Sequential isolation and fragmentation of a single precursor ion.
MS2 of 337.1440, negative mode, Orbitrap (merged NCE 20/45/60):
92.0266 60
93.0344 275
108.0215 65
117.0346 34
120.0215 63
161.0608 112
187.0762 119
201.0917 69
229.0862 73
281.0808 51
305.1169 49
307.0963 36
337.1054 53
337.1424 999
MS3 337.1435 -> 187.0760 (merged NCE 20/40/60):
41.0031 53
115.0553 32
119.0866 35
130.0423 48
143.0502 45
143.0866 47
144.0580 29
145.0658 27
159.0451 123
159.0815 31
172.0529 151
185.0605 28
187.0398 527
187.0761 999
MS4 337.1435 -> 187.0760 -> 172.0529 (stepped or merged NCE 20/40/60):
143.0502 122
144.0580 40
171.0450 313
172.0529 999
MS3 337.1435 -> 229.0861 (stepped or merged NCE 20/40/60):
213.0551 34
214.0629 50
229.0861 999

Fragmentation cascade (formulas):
C21H21O4- -(C9H10O2)-> C12H11O2- -(CH3)-> C11H8O2-
C21H21O4- -(C7H8O)-> C14H13O3-
{"adduct": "[M-H]-", "formula": "C21H22O4", "smiles": "C=CC(C)(C)c1cc(C=CC(=O)c2ccc(OC)cc2)c(O)cc1O"}
